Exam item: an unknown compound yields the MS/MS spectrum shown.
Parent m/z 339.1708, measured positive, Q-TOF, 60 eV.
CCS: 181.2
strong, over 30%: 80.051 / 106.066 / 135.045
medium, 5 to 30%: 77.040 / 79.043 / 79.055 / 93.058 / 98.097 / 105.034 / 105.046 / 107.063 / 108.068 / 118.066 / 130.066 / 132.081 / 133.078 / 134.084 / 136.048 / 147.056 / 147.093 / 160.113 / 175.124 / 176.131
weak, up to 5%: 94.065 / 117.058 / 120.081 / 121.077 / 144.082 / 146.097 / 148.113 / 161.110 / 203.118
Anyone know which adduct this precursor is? [M+H]+
What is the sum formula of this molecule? C20H22N2O3
What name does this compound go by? 2-(1,3-dioxaindan-5-yl)-1-[2-(pyridin-4-yl)azepan-1-yl]ethan-1-one
SMILES: O=C(Cc1ccc2c(c1)OCO2)N1CCCCCC1c1ccncc1
